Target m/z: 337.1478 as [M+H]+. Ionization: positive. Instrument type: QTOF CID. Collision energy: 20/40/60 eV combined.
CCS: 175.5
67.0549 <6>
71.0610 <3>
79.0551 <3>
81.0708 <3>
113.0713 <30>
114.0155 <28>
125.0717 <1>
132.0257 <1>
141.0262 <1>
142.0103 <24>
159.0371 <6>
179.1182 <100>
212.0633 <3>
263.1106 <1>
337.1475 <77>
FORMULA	C16H18F2N4O2
FRAGMENTS	179.1182 C10H15N2O+; 159.0371 C6H5F2N2O+; 142.0103 C6H2F2NO+; 114.0155 C5H2F2N+; 113.0713 C5H9N2O+; 81.0708 C6H9+; 71.0610 C3H7N2+; 67.0549 C5H7+
GROUPS	amide; pyridine; aryl fluoride
SMILES	CCc1nnc(CC2CCC(NC(=O)c3ncc(F)cc3F)C2)o1
NAME	N-[(1S,3R)-3-[(5-ethyl-1,3,4-oxadiazol-2-yl)methyl]cyclopentyl]-3,5-difluoropyridine-2-carboxamide
